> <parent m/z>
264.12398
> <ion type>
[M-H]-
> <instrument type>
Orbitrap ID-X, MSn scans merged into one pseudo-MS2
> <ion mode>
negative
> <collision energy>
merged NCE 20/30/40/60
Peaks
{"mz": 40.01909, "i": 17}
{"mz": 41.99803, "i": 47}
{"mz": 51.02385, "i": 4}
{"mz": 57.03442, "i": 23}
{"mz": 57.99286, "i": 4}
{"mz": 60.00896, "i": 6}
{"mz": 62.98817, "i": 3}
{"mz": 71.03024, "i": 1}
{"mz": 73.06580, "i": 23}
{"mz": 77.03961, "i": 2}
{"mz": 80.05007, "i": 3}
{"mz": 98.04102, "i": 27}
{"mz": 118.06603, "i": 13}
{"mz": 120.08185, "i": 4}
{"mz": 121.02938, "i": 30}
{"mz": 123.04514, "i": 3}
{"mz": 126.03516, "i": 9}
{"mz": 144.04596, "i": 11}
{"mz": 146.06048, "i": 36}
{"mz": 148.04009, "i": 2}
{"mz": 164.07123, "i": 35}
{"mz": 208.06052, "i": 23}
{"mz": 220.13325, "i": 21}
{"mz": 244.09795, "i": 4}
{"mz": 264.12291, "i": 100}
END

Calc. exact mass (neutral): 265.1314. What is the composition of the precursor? C14H18NO4-. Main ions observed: 164.07123 C9H10NO2-, 146.06048 C9H8NO-, 41.99803 CNO-. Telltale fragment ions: 41.99803 = cyanate. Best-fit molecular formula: C14H19NO4. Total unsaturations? 6. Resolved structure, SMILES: O=C(O)c1ccc(C(C)NC(=O)OC(C)(C)C)cc1.
